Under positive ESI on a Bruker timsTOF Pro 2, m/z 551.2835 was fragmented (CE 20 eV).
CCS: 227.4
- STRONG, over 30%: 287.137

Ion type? [2M+Na]+. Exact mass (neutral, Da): 264.1474. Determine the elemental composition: C14H20N2O3.
